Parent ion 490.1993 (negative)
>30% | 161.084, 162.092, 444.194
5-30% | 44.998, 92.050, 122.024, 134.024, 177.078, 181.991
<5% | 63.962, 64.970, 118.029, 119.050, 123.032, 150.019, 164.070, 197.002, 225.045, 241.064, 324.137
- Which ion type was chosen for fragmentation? [M+HCOO]-
- Anyone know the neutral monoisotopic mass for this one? 445.2035
- Give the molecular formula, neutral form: C23H31N3O4S
- Deduced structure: CC(C)C(=O)Nc1ccc(S(=O)(=O)NCCCN2CCOC(c3ccccc3)C2)cc1
- MS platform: Orbitrap ID-X, MSn scans merged into one pseudo-MS2
- CE: stepped or merged NCE 15/20/40/60
